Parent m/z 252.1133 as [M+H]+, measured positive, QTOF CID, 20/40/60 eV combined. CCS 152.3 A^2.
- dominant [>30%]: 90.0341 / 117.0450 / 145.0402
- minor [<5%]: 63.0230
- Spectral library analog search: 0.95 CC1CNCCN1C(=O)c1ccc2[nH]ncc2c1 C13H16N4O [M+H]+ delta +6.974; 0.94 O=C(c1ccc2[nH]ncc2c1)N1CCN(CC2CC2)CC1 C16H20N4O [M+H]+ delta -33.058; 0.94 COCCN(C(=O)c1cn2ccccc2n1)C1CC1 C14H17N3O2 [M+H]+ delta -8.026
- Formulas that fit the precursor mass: C7H15ClFN7 (-0.5 ppm), C15H13N3O (+0.6 ppm), C10H13F4N3 (+5.8 ppm), C13H18NO2P (-5.9 ppm); 11 CHNOPSFCl formulas within 10 ppm
- Predicted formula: C15H13N3O
- Can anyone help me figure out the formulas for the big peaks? 145.0402 C8H5N2O+; 117.0450 C7H5N2+; 90.0341 C6H4N+
- Write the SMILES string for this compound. CN(C(=O)c1cccc2cn[nH]c12)c1ccccc1
- Common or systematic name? N-methyl-N-phenyl-1H-indazole-7-carboxamide
